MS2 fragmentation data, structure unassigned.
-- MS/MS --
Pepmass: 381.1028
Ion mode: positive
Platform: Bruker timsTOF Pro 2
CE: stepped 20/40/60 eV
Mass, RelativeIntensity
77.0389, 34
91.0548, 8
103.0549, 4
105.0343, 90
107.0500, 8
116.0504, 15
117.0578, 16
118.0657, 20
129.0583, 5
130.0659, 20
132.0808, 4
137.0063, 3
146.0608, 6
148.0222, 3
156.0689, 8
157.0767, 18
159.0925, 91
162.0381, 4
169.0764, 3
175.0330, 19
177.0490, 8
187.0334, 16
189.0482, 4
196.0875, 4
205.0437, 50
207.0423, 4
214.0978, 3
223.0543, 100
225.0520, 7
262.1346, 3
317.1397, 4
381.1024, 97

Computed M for [M+H]+: 381.1028 - 1.0073 = 380.0955
Accurate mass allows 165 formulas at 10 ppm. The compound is C19H16N4O3S (+3.2 ppm, 14 rings plus double bonds).
Going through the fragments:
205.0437 C10H9N2OS+, loss of C9H8N2O2
175.0330 C9H7N2S+, loss of C10H10N2O3
159.0925 C10H11N2+, loss of C9H6N2O3S
157.0767 C10H9N2+, loss of C9H8N2O3S
77.0389 C6H5+, loss of C13H12N4O3S; phenyl
Fragment-to-structure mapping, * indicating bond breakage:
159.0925 *c1nccn1-c1ccccc1C
157.0767 *c1nccn1-c1ccccc1C
77.0389 *c1ccccc1
Candidate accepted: Cc1ccccc1-n1ccnc1S(=O)(=O)Cc1noc(-c2ccccc2)n1, C19H16N4O3S.
